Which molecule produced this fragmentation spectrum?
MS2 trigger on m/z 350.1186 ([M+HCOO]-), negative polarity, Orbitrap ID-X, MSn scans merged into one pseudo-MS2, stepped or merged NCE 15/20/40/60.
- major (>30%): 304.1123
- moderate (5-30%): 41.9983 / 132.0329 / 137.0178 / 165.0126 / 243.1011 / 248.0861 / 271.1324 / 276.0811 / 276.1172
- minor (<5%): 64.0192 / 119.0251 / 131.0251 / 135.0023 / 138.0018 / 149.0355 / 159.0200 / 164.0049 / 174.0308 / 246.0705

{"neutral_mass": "305.1198", "precursor_ion": "C16H20N3O4S-", "fragments": "304.1123 C15H18N3O2S-; 276.1172 C14H18N3OS-; 276.0811 C13H14N3O2S-; 271.1324 C15H17N3O2-; 248.0861 C12H14N3OS-; 165.0126 C7H5N2OS-; 132.0329 C7H4N2O-; 41.9983 CNO-", "neutral_losses": "CH2O2 (formic acid from the adduct) to 304.1123", "diagnostic_ions": "41.9983 = cyanate", "formula": "C15H19N3O2S", "rdbe": "8", "groups": "amide, lactam, thioether, pyridine", "smiles": "C(NC(=O)c1cnc2c(c1)NC(=O)CS2)C1(CC)CCC1"}
